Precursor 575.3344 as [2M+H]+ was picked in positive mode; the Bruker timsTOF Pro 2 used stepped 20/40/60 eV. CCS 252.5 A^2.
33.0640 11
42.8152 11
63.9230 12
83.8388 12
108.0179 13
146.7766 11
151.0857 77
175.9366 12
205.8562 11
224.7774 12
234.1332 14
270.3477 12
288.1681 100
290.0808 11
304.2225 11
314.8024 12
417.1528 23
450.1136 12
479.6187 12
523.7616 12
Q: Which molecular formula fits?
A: C16H21N3O2
Q: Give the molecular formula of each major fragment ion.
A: 151.0857 C8H11N2O+; 108.0179 C4H2N3O+
Q: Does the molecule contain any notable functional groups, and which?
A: amide; benzene ring; pyrazole
Q: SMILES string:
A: CCOc1ccc(NC(=O)c2cc(CC(C)C)n[nH]2)cc1
